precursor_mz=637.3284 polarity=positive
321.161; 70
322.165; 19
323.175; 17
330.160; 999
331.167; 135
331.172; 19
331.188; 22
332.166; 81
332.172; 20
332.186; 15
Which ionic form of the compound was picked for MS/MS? [2M+Na]+. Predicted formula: C16H22FN3O2. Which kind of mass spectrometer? Bruker timsTOF Pro 2. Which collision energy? 20 eV. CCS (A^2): 239.6.
